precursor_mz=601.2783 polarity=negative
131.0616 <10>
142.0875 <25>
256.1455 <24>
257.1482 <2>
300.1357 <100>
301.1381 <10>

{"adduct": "[2M-H]-", "formula": "C16H19N3O3", "precursor_ion": "C32H37N6O6-", "fragments": "300.1357 C16H18N3O3-; 256.1455 C15H18N3O-; 142.0875 C7H12NO2-; 131.0616 C8H7N2-", "smiles": "c1cccc2cnn(CC(=O)N3CCCC(C(=O)O)C3C)c12", "instrument": "Bruker timsTOF Pro 2", "collision_energy": "20/40/60 eV combined", "ccs": "241.6"}
